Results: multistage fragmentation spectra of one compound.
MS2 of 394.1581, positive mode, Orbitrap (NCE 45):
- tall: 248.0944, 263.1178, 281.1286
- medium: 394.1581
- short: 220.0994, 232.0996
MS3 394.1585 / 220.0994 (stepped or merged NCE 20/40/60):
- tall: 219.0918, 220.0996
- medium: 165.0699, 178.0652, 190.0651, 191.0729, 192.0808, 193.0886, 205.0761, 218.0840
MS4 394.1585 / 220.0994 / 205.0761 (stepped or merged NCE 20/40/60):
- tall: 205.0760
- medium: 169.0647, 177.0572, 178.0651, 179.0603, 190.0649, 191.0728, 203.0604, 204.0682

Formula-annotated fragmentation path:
C22H24N3O2S+, minus C7H12NO2S gives C15H12N2+, minus CH3 gives C14H9N2+
1. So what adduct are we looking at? [M+H]+
2. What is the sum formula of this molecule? C22H23N3O2S
3. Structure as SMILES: COc1cccc(Nc2cc(C(=O)N3CCSCC3)nc3ccc(C)cc23)c1
4. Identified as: N-(3-METHOXYPHENYL)-6-METHYL-2-(THIOMORPHOLINE-4-CARBONYL)QUINOLIN-4-AMINE
